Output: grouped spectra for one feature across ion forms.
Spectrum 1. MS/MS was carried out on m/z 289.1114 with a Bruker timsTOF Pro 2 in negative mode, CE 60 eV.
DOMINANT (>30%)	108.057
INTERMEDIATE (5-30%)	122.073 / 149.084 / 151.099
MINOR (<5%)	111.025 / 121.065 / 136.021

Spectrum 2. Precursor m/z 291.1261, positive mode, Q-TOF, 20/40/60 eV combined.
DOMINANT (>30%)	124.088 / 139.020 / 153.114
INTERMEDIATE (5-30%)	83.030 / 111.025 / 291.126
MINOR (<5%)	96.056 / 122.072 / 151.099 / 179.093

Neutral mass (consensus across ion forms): 290.1187 from 289.1114 as [M-H]-, 290.1188 from 291.1261 as [M+H]+
What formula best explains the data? C14H15FN4O2. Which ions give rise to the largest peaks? from the [M+H]+ precursor, 139.020 C7H4FO2+; 111.025 C6H4FO+; 96.056 C4H6N3+; 83.030 C5H4F+. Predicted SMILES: Cc1nc(C2CCN(C(=O)c3ccc(F)cc3O)C2)n[nH]1.
